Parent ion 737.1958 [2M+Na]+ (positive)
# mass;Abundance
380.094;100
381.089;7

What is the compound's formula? C17H13F2N5O2. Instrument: Bruker timsTOF Pro 2. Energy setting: 20 eV. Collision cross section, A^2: 233.7.
